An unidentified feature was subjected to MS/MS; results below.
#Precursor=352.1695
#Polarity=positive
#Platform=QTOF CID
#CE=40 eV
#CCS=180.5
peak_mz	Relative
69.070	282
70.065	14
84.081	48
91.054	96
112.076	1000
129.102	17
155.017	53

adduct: [M+H]+
precursor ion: C17H26N3O3S+
diagnostic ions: 84.081 = tetrahydropyridinium (piperidine type)
formula: C17H25N3O3S
groups: sulfonamide, urea, benzene ring, piperidine, piperazine
smiles: Cc1ccc(S(=O)(=O)N2CCN(C(=O)N3CCCCC3)CC2)cc1
name: 1-(4-methylbenzenesulfonyl)-4-(piperidine-1-carbonyl)piperazine
